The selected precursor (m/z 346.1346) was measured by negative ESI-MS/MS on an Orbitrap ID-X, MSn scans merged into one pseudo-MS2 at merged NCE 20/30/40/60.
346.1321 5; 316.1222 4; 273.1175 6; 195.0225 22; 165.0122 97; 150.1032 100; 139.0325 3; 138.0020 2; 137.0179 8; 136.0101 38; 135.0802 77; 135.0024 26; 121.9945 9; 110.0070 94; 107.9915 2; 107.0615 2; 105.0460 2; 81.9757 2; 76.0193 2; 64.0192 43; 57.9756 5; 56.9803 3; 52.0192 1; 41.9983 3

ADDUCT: [M-H]-
FORMULA: C16H21N5O2S
PRECURSOR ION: C16H20N5O2S-
FRAGMENTS: 165.0122 C7H5N2OS-; 150.1032 C8H12N3-; 136.0101 C6H4N2S-; 135.0802 C7H9N3-; 110.0070 C5H4NS-
RDBE: 9
SMILES: Cc1ccc(NC(=O)NCc2nc3c(s2)COCC3)c(N(C)C)n1
